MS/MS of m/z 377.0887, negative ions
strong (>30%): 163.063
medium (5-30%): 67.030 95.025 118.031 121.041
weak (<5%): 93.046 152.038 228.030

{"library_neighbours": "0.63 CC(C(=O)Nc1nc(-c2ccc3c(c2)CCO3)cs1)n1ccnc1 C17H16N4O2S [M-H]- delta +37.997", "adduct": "[M-H]-", "candidate_formulas": "C17H16F2N4O2S (-0.6 ppm), C12H19F5N4S2 (-3.1 ppm), C14H22F4O3S2 (+3.5 ppm), C13H16F2N4O7 (-7.2 ppm), C14H20FN2O7P (-8.6 ppm); 157 CHNOPSFCl formulas within 10 ppm", "formula": "C17H16F2N4O2S", "fragments": "228.030 C10H8F2NOS-; 121.041 C6H5N2O-; 67.030 C3H3N2-", "groups": "amide; benzene ring; imidazole; thiazole", "smiles": "Cc1sc(NC(=O)C(C)n2ccnc2)nc1-c1ccc(OC(F)F)cc1", "instrument": "Bruker timsTOF Pro 2", "collision_energy": "60 eV", "ccs": "194.7"}
